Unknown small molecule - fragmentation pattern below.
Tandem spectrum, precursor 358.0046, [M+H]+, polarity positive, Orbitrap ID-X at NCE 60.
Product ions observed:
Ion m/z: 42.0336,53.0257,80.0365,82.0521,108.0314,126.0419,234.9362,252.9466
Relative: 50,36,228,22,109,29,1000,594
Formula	C12H12IN3O2
Groups	amide, methoxy, benzene ring, pyrazole
Smiles	COc1cccc(NC(=O)c2nn(C)cc2I)c1
